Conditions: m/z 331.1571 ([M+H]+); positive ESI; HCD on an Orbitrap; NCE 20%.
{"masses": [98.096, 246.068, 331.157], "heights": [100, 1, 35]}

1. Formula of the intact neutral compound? C19H23ClN2O
2. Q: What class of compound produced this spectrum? Substituted pyrroles
3. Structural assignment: Cc1cc(C(=O)CN2CCCCC2)c(C)n1-c1ccc(Cl)cc1
